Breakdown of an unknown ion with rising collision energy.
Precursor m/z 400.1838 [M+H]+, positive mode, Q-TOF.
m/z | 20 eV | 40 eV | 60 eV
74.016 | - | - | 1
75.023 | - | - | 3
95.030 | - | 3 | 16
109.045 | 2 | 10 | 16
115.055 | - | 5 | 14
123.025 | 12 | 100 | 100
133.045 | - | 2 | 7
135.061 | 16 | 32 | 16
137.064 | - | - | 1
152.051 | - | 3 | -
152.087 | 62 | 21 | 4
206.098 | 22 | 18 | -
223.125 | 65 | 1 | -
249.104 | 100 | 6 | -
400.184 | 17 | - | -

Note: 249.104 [C13H14FN2O2+] is the top peak at low CE, replaced by 123.025 [C7H4FO+] once the energy is high.
Formula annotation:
C22H23F2N3O2
What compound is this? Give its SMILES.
c1cccc(F)c1C(=O)N1CCC(NC(=O)NC2CC2c2cccc(F)c2)CC1
